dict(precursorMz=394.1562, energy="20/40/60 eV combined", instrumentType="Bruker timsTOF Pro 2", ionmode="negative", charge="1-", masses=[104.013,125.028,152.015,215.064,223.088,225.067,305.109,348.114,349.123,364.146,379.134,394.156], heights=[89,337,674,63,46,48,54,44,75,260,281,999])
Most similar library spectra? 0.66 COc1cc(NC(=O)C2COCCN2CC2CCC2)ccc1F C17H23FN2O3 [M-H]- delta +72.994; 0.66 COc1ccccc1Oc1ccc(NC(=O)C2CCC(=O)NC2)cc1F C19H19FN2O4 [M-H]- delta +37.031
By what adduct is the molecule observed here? [M-H]-
Molecular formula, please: C22H22FN3O3
Peak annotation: 379.134 C21H18FN3O3-; 364.146 C21H19FN3O2-; 348.114 C20H15FN3O2-; 225.067 C13H9N2O2-; 223.088 C14H11N2O-; 152.015 C7H3FNO2-; 125.028 C6H4FNO-; 104.013 C6H2NO-
Identify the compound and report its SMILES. COc1ccc(NC(=O)C2CCOC2c2ccnn2Cc2ccccc2)cc1F
